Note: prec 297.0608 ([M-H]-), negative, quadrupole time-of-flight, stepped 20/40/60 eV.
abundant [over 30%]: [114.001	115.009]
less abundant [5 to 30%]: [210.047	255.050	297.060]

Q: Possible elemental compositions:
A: C11H20Cl2N2OS (+2.5 ppm), C17H12ClFN2 (+2.6 ppm), C10H14N6OS2 (+3.4 ppm), C14H12F2O5 (+9.4 ppm); 54 CHNOPSFCl formulas within 10 ppm
Q: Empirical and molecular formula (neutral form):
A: C10H14N6OS2
Q: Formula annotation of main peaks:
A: 255.050 C8H11N6S2-, 115.009 C2H3N4S-
Q: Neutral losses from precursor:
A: C2H2O (ketene) to 255.050
Q: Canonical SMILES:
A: CCN(C(C)=O)c1nc(CSc2nnc(N)[nH]2)cs1
